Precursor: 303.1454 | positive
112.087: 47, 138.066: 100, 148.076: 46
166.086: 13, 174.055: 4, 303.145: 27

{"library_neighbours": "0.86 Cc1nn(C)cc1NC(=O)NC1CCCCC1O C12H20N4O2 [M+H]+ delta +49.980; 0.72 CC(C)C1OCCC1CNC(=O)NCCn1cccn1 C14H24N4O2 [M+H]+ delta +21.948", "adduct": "[M+H]+", "formula": "C15H18N4O3", "precursor_ion": "C15H19N4O3+", "fragments": "174.055 C10H8NO2+, 166.086 C9H12NO2+, 148.076 C9H10NO+, 138.066 C6H8N3O+, 112.087 C5H10N3+", "smiles": "CCn1ccc(NC(=O)Nc2cccc(CCC(=O)O)c2)n1", "instrument": "Orbitrap ID-X", "collision_energy": "NCE 20"}
